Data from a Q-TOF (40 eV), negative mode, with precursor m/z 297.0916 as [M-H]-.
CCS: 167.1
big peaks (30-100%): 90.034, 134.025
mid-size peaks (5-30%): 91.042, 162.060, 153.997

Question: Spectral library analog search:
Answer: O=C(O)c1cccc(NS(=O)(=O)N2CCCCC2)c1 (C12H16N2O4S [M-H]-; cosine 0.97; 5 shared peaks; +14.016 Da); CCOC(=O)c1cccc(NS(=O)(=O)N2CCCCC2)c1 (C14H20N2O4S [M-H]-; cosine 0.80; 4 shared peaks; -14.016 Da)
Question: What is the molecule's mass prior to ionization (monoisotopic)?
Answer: 298.0987
Question: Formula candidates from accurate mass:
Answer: C13H18N2O4S (+0.5 ppm), C10H17ClF2N4O2 (-6.5 ppm), C10H20Cl2N4O2 (+8.5 ppm), C9H20ClN4O3P (+9.1 ppm); 45 CHNOPSFCl formulas within 10 ppm
Question: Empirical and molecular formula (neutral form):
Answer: C13H18N2O4S
Question: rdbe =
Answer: 6
Question: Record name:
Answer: 3-{[(3-methylpiperidin-1-yl)sulfonyl]amino}benzoic acid
Question: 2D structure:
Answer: C1CC(C)CN(S(=O)(=O)Nc2cccc(C(=O)O)c2)C1
